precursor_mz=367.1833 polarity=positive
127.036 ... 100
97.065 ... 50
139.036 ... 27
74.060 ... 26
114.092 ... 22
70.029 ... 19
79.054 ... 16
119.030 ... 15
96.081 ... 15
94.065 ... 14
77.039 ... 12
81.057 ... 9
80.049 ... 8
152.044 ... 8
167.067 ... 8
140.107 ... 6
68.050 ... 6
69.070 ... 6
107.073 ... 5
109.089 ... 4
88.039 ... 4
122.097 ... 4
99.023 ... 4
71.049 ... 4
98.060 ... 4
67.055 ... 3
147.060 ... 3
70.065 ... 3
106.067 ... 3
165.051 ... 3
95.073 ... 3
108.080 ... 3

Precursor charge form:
[M+H]+
Monoisotopic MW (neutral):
366.1755
What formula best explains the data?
C19H24F2N2O3
What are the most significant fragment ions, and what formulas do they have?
139.036 C8H5F2+, 127.036 C7H5F2+, 114.092 C6H12NO+, 97.065 C6H9O+, 74.060 C3H8NO+
Any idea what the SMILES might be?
Fc1ccc(C2(CNC(=O)N3CCOC4(CCOC4C)C3)CC2)c(F)c1
Which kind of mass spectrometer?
Bruker timsTOF Pro 2
CE:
60 eV
Collision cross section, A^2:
181.9
